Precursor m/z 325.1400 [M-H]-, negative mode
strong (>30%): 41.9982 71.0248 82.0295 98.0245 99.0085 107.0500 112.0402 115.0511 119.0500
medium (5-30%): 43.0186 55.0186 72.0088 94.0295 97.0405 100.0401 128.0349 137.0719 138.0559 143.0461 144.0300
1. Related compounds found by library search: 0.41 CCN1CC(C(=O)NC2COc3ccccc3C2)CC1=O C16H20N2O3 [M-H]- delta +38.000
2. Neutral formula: C15H22N2O6
3. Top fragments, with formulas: 119.0500 C8H7O-, 115.0511 C4H7N2O2-, 107.0500 C7H7O-, 98.0245 C4H4NO2-, 41.9982 CNO-
4. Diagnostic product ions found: 41.9982 = cyanate
5. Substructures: carboxylic acid; amide; ketone; alcohol; primary amine
6. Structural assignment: CC(NC(=O)C(N)CC(O)C(=O)O)C(O)C12CC1CC=CC2=O
7. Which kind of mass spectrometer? Orbitrap ID-X
8. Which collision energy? 60% (normalized)
